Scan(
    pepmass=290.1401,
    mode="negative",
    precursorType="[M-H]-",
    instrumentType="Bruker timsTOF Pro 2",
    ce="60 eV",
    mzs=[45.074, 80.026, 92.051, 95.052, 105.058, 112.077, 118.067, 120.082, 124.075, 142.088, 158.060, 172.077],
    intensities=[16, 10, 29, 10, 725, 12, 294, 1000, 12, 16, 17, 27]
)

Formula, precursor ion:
C16H20NO4-
Main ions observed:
120.082 C8H10N-, 118.067 C8H8N-, 105.058 C7H7N-
Which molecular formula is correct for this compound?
C16H21NO4
Substructures:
carboxylic acid, amide, benzene ring
Any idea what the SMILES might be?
O=C(O)CCc1cccc(NC(=O)CC2CCCCO2)c1
